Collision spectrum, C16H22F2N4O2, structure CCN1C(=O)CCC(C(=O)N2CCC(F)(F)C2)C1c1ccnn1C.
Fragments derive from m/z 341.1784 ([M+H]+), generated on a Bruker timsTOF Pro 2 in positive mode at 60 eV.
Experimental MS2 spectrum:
(66.0340,9),(80.0497,38),(83.0603,58),(86.0400,47),(91.0354,9),(92.0495,33),(94.0290,26),(95.0608,11),(98.0602,89),(106.0656,12),(114.0353,43),(118.0530,19),(119.0605,19),(121.0761,12),(133.0765,32),(134.0417,98),(145.0401,23),(147.0556,100),(152.0709,17),(161.0717,21).
CCS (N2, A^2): 179.1
